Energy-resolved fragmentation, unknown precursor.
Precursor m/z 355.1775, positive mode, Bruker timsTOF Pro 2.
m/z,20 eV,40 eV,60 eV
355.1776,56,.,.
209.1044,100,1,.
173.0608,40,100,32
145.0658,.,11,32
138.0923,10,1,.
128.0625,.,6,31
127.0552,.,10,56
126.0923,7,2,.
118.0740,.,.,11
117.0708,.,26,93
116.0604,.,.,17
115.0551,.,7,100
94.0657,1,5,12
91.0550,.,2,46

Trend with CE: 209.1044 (C9H13N4O2+) dominant early, 115.0551 (C9H7+) dominant late.
Ionization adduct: [M+H]+. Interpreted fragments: 209.1044 C9H13N4O2+; 173.0608 C11H9O2+; 145.0658 C10H9O+; 128.0625 C10H8+; 127.0552 C10H7+; 117.0708 C9H9+; 115.0551 C9H7+; 91.0550 C7H7+. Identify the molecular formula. C19H22N4O3. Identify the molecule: 4-[(3S,4S)-1-(3-ethyl-1-benzofuran-2-carbonyl)-4-methoxypyrrolidin-3-yl]-1-methyl-1H-1,2,3-triazole. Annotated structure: CCc1c(C(=O)N2CC(OC)C(c3cn(C)nn3)C2)oc2ccccc12.
